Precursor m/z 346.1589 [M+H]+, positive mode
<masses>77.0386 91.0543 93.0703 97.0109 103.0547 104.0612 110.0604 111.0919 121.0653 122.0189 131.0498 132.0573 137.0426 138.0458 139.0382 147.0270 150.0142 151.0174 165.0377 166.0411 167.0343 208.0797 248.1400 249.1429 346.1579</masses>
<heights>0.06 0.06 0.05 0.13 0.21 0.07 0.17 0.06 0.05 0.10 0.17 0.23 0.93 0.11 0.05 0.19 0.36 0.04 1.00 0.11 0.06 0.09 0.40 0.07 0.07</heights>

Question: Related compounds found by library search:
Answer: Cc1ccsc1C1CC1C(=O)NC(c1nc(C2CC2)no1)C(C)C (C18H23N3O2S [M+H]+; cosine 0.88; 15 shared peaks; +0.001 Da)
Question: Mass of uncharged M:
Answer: 345.1511
Question: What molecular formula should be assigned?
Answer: C18H23N3O2S
Question: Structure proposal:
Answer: Cc1ccc(C2CC2C(=O)NC(C)c2nc(C3CCCC3)no2)s1
Question: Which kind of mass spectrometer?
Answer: Bruker timsTOF Pro 2
Question: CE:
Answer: stepped 20/40/60 eV
Question: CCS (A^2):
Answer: 191.1
